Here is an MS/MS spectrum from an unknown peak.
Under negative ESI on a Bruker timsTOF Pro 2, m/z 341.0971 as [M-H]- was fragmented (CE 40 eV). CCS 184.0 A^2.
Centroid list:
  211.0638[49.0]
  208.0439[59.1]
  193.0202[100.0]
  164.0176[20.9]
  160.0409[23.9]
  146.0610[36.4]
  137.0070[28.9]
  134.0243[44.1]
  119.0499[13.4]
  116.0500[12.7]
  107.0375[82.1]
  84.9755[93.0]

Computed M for [M-H]-: 341.0971 + 1.0073 = 342.1044
87 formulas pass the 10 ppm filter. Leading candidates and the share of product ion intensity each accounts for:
C11H18N8OS2 -0.4 ppm, 91%
C9H20FN6O3PS +1.3 ppm, 100%
C18H18N2O3S +1.6 ppm, 100%
C13H19ClN6OS +4.1 ppm, 100%
Candidate C18H18N2O3S preferred (+1.6 ppm, RDBE 11); candidates such as C13H19ClN6OS achieve the same coverage only with more heteroatom kinds.
Major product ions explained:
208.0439 C10H10NO2S-, loss of C8H7NO
193.0202 C9H7NO2S-, loss of C9H10NO
134.0243 C7H4NO2-, loss of C11H13NOS
107.0375 C6H5NO-, loss of C12H12NO2S
84.9755 C3HOS-, loss of C15H16N2O2
The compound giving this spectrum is (4R)-3-benzoyl-N-(4-methoxyphenyl)-1,3-thiazolidine-4-carboxamide, C18H18N2O3S, SMILES COc1ccc(NC(=O)C2CSCN2C(=O)c2ccccc2)cc1.
